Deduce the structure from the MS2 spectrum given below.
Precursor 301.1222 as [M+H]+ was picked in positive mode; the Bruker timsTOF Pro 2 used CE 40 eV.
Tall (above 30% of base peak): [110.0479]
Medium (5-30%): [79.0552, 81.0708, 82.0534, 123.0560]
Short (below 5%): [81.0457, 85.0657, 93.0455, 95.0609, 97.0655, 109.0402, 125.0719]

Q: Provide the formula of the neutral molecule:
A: C13H20N2O4S
Q: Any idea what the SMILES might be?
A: CCOc1ncccc1NS(=O)(=O)CC1CCCCO1
